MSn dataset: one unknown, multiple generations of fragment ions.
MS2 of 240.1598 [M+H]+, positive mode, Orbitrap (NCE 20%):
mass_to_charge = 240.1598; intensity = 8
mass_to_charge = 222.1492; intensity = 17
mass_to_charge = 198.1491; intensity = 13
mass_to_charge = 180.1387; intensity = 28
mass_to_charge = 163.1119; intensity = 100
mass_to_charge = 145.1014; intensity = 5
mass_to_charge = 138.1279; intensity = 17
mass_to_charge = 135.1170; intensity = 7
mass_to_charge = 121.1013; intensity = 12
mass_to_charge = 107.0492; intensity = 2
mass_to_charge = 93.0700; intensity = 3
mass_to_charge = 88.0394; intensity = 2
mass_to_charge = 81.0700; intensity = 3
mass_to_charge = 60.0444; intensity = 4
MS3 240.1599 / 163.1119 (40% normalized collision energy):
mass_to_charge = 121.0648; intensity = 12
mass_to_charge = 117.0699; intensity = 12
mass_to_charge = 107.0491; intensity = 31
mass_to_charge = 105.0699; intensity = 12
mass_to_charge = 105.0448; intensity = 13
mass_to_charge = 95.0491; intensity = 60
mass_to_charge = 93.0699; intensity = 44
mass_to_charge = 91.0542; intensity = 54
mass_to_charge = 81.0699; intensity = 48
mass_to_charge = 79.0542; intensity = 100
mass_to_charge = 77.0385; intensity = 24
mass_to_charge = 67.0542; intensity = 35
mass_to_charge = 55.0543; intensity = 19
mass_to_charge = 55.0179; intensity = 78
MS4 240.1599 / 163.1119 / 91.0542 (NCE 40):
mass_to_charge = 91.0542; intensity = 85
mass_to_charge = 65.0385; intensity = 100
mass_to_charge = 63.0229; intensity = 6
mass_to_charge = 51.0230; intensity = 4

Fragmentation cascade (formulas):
C13H22NO3+, minus C2H7NO2 gives C11H15O+, minus C4H8O gives C7H7+
What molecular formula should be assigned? C13H21NO3. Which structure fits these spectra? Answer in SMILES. CCCC=CC=CCC(CC(=O)O)NC(C)=O. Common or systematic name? (5E,7E)-3-acetamidoundeca-5,7-dienoic acid.
